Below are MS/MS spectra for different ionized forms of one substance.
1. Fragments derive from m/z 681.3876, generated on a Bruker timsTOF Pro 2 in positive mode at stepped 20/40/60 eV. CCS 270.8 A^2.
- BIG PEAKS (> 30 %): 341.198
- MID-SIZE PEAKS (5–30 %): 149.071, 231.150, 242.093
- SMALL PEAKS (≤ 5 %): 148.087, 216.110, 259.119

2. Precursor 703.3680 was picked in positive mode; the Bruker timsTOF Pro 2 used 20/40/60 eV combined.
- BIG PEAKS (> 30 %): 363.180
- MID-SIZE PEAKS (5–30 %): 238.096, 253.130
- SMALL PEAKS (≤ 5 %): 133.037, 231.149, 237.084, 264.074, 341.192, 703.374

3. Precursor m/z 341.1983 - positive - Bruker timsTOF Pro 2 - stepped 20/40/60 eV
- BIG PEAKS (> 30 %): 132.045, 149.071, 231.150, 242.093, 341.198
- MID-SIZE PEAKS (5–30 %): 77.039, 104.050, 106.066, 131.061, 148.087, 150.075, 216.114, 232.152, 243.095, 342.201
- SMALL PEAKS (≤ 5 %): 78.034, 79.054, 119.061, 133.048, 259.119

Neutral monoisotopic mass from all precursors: 340.1902 from 681.3876 as [2M+H]+; 340.1894 from 703.3680 as [2M+Na]+; 340.1910 from 341.1983 as [M+H]+.
FORMULA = C19H24N4O2
FRAGMENTS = from the [2M+H]+ precursor, 341.198 C19H25N4O2+, 242.093 C13H12N3O2+, 231.150 C14H19N2O+, 149.071 C8H9N2O+, 148.087 C8H10N3+
SMILES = n1c(CNc2ccc(C(=O)NC3CCCCC3)cc2)noc1C1CC1
